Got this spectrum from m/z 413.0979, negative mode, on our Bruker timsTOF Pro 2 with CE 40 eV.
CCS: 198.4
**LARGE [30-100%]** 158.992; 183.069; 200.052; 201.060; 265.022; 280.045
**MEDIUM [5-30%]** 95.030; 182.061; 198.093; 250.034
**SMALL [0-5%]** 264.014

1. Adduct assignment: [M-H]-
2. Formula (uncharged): C21H19FN2O4S
3. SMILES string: COc1ccccc1N(CC(=O)Nc1ccccc1)S(=O)(=O)c1ccc(F)cc1
